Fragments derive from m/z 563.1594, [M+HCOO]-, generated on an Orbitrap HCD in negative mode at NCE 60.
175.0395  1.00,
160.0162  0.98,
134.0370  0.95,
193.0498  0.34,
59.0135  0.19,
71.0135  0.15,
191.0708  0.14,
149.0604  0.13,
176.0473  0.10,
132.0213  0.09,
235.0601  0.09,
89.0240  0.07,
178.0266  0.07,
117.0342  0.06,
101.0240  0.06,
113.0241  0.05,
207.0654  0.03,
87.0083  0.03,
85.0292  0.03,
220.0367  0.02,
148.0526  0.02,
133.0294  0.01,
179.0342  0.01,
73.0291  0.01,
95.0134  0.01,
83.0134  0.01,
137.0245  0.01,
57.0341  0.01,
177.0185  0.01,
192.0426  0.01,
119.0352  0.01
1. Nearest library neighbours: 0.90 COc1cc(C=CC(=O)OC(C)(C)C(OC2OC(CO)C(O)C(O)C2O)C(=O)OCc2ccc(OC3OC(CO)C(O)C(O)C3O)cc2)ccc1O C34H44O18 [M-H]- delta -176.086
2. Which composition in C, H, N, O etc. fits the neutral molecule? C22H30O14
3. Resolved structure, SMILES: COc1cc(C=CC(=O)OCC2OC(OC3(CO)OC(CO)C(O)C3O)C(O)C(O)C2O)ccc1O
4. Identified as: Arillatose B
5. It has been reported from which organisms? Beta vulgaris
